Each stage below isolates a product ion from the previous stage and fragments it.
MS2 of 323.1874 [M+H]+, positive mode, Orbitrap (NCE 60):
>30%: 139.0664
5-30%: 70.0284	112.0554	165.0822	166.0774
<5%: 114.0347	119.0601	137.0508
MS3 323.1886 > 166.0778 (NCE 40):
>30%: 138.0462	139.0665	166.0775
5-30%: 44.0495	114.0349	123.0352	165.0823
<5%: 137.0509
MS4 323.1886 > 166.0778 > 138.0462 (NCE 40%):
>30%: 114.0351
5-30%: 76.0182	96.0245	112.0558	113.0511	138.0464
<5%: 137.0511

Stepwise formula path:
C16H24FN4O2+ -(C8H15NO2)-> C8H9FN3+ -(C2H4)-> C6H5FN3+
{"formula": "C16H23FN4O2", "smiles": "CC1(CNC(=O)N2CCN(c3ncccc3F)CC2)CCOC1"}
